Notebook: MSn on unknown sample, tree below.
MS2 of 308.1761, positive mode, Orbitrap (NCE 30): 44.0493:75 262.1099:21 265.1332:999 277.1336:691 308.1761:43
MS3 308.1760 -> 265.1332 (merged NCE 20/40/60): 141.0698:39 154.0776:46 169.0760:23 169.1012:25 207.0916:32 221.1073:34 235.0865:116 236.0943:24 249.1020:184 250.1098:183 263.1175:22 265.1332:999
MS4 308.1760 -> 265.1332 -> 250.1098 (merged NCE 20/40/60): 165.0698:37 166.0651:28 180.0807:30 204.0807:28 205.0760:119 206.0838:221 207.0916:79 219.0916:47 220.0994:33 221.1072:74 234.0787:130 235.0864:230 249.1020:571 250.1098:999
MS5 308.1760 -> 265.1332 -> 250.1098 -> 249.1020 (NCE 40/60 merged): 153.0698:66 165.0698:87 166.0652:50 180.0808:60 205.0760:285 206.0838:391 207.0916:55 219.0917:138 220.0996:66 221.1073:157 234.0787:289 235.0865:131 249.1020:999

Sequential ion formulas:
C19H22N3O+ -(C2H5N)-> C17H17N2O+ -(CH3)-> C16H14N2O+ -(H)-> C16H13N2O+
Q: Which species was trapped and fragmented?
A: [M+H]+
Q: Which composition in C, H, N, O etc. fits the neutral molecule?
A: C19H21N3O
Q: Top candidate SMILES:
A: C1(=C2c3ccccc3CCn3c(C=O)cnc32)CCN(C)CC1
Q: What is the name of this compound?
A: Alcaftadine
